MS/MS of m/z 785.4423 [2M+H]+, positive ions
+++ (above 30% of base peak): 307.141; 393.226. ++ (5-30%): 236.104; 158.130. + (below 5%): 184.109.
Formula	C18H28N6O4
Rdbe	8
Smiles	CCN1C(=O)COC(C(=O)N(C)CC(=O)N2CCNCC2)C1c1cnn(C)c1
Instrument	Bruker timsTOF Pro 2
Collision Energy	40 eV
Ccs	282.0
